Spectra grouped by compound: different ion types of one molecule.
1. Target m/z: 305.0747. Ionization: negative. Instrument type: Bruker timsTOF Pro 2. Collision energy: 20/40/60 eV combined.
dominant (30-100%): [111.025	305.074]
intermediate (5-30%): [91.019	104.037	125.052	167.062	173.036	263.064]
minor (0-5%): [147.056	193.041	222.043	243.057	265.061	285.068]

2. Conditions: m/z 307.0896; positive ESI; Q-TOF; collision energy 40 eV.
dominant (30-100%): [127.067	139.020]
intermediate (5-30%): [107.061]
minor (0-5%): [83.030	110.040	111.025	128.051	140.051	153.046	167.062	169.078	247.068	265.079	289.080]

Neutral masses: 306.0820 from 305.0747 as [M-H]-, 306.0823 from 307.0896 as [M+H]+.
1. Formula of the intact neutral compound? C15H12F2N2O3
2. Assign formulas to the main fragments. from the [M+H]+ precursor, 127.067 C6H8FN2+; 110.040 C6H5FN+
3. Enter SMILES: C(=O)(Nc1ccc(F)c(NC(C)=O)c1)c1ccc(O)cc1F
